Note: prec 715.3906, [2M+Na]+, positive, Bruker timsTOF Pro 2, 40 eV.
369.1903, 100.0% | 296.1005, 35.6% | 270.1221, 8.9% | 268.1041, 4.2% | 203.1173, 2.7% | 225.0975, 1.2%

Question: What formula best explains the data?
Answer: C18H26N4O3
Question: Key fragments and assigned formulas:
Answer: 369.1903 C18H26N4NaO3+, 296.1005 C14H15N3NaO3+, 270.1221 C13H17N3NaO2+
Question: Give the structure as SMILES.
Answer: CC(C)(C)NC(=O)NC(=O)CN1CCN(C(=O)c2ccccc2)CC1
